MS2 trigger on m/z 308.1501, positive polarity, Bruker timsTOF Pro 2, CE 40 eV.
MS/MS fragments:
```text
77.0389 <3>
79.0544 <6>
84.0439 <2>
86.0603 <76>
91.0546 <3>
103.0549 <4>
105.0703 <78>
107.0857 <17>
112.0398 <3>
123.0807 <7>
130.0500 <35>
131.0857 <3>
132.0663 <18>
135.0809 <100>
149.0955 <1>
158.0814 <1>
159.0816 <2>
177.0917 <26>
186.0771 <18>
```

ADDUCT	[M+H]+
FORMULA	C16H21NO5
SMILES	c1(OCCC(=O)N2CCOCC2C(=O)O)cccc(C)c1C
